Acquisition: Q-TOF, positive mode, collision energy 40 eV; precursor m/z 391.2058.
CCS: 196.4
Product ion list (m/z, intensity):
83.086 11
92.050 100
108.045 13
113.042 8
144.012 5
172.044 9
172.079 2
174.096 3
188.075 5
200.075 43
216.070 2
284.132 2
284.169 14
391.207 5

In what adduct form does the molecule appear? [M+H]+. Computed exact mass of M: 390.1977. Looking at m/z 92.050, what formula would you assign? C6H6N+. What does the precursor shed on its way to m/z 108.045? C15H25NO2S. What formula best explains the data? C21H30N2O3S. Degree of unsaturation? 8. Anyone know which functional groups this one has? amide; benzene ring; morpholine. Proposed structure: N(c1ccccc1)=S1(=O)CCC2(CC1)CN(C(=O)C(C)(C)C(=C)C)CCO2.
